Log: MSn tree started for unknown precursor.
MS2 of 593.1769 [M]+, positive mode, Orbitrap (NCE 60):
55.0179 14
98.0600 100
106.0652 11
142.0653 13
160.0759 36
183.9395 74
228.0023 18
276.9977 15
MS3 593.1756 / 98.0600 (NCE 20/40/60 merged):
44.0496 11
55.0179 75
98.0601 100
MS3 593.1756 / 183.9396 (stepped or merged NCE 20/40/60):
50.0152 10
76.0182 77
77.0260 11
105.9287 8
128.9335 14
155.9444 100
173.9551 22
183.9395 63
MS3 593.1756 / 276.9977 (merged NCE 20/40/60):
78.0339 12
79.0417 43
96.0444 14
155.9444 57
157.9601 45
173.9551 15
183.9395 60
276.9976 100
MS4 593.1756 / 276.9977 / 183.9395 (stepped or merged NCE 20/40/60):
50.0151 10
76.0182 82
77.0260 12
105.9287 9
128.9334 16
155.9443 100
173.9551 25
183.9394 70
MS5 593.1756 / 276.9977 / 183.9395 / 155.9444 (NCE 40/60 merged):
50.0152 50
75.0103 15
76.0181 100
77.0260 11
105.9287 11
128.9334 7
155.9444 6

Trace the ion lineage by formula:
C30H34BrN4O4+, minus C25H26BrN3O3 gives C5H8NO+
C30H34BrN4O4+, minus C24H31N3O3 gives C6H3BrNO+
C30H34BrN4O4+, minus C18H24N2O3 gives C12H10BrN2O+, minus C6H7N gives C6H3BrNO+, minus CO gives C5H3BrN+
Formula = C30H34BrN4O4+
Smiles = CCC[n+]1cc(Br)cc(C(=O)N(CCC(=O)NCCOC(=O)N2CCc3ccccc3C2)c2ccccc2)c1
